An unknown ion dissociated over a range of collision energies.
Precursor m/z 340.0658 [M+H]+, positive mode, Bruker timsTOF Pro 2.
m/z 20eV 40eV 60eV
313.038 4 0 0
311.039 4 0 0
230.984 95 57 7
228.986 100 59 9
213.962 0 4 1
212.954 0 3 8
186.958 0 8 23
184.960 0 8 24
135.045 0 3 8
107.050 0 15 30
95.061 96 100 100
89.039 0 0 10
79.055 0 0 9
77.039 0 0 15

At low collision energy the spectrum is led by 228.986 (C9H10BrO2+); at high energy, 95.061 (C5H7N2+) takes over.
fragments: 228.986 C9H10BrO2+; 184.960 C7H6BrO+; 107.050 C7H7O+; 95.061 C5H7N2+; 89.039 C7H5+; 77.039 C6H5+
formula: C14H18BrN3O2
name: [(2-bromo-4,5-dimethoxyphenyl)methyl][(1-methyl-1H-pyrazol-4-yl)methyl]amine
smiles: COc1cc(Br)c(CNCc2cnn(C)c2)cc1OC
